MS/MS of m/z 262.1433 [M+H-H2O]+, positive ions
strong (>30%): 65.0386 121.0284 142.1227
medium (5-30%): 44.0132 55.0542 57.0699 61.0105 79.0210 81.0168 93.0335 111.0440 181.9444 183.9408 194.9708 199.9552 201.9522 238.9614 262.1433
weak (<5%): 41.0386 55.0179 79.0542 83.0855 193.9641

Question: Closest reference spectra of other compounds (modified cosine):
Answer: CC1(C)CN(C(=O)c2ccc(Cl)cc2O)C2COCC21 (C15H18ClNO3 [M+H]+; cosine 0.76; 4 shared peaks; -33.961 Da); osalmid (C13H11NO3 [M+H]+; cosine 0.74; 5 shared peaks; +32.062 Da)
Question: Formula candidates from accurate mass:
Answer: C15H21NO4 (-1.7 ppm), C9H22N5O3P (+2.0 ppm), C16H22FNS (+3.2 ppm); 7 CHNOPSFCl formulas within 5 ppm
Question: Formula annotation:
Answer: C15H21NO4
Question: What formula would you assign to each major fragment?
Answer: 142.1227 C8H16NO+, 121.0284 C7H5O2+, 93.0335 C6H5O+, 83.0855 C6H11+, 65.0386 C5H5+, 57.0699 C4H9+, 55.0542 C4H7+, 44.0132 CH2NO+
Question: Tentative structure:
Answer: c1(O)ccccc1C(=O)NCCCCCCCC(=O)O
Question: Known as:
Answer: Salcaprozic acid
Question: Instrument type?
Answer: Orbitrap ID-X, MSn scans merged into one pseudo-MS2
Question: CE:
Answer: merged NCE 15/20/40/60
